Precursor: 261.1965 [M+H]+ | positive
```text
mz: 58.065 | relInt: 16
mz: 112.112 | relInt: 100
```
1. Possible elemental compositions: C16H24N2O (+1.4 ppm), C13H25FN2O2 (-3.0 ppm), C14H29O2P (-5.0 ppm)
2. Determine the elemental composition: C16H24N2O
3. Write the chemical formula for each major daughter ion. 112.112 C7H14N+, 58.065 C3H8N+
4. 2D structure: Cc1cccc(C)c1NC(=O)CN1CCCCCC1
5. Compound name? Pincainide
6. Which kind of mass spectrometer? Orbitrap ID-X
7. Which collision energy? 45% (normalized)
